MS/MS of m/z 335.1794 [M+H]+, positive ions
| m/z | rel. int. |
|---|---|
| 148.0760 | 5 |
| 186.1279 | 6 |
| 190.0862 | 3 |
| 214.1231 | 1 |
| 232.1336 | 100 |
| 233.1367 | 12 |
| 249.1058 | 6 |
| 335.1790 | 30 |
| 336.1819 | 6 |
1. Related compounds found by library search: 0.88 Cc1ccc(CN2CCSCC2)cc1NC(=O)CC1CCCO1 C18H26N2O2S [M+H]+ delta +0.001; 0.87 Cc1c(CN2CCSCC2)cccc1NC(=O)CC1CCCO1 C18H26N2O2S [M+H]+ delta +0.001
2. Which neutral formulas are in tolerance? C18H23F5 (+0.4 ppm), C15H27FN2O3S (-1.6 ppm), C18H26N2O2S (+1.9 ppm), C13H21F3N6O (-2.3 ppm), C15H24F6O (-3.0 ppm); 40 CHNOPSFCl formulas within 10 ppm
3. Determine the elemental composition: C18H26N2O2S
4. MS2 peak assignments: 249.1058 C13H17N2OS+, 232.1336 C14H18NO2+, 186.1279 C13H16N+
5. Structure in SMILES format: Cc1ccc(C(=O)N2CCSCC2)cc1NCCC1CCCO1
6. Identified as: 2-methyl-N-[2-(oxolan-2-yl)ethyl]-5-(thiomorpholine-4-carbonyl)aniline
7. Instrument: Bruker timsTOF Pro 2
8. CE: 20 eV
9. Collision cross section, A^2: 181.8
